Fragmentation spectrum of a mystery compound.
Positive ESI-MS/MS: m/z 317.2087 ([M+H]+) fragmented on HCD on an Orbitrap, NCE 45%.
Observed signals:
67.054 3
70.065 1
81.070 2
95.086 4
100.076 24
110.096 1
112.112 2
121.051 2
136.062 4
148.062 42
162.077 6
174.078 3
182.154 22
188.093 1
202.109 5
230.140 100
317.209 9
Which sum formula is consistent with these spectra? C16H24N6O. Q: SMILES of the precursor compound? c1nc(N2CCC(CCN3CCOCC3)CC2)c2cn[nH]c2n1.
